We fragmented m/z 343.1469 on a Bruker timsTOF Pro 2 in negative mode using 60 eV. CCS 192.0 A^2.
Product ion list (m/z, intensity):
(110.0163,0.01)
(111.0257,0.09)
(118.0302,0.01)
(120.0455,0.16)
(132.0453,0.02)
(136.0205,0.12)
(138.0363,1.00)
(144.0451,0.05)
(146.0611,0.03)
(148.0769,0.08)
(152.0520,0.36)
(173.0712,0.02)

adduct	[M-H]-
formula	C19H21FN2O3
smiles	[nH]1c2c(cc(C(=O)NC(C)c3ccc(OC)c(F)c3)c1=O)CCCC2
